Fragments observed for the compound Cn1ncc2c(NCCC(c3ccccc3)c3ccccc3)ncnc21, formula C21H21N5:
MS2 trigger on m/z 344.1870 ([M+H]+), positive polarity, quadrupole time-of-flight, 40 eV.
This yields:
mz: 167.086 91.054 117.070 149.070 162.078 150.078 344.188 115.055 165.070 152.063 166.078 148.063 133.051 122.059 176.094
I(rel): 100 89 50 45 45 38 32 17 15 13 8 7 7 2 2
assignment: [C13H11+] [C7H7+] [C9H9+] [C6H7N5+] [C7H8N5+] [C6H8N5+] [C21H22N5+] [C9H7+] [C13H9+] - [C13H10+] [C6H6N5+] [C6H5N4+] - [C8H10N5+]
